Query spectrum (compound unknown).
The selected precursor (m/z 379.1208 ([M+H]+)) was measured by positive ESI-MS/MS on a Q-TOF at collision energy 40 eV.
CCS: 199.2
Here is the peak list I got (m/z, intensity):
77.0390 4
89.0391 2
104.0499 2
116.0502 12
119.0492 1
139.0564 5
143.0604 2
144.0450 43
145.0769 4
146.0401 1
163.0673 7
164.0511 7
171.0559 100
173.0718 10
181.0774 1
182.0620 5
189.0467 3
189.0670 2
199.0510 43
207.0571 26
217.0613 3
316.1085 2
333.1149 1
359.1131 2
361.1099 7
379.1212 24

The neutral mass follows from [M+H]+ as 379.1208 - 1.0073 = 378.1135 Da.
Formula: C20H15FN4O3, +1.9 ppm, RDBE 15 (one of 142 candidates at 10 ppm).
Explained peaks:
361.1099 C20H14FN4O2+, loss of water (H2O)
207.0571 C10H8FN2O2+, loss of C10H8N2O
164.0511 C9H7FNO+, loss of C11H9N3O2
163.0673 C9H8FN2+, loss of C11H8N2O3
77.0390 C6H5+, loss of C14H11FN4O3; phenyl
Formula C20H15FN4O3 - structure O=C(Nc1ccc2c(c1F)CCNC2=O)c1cnc(Oc2ccccc2)cn1.
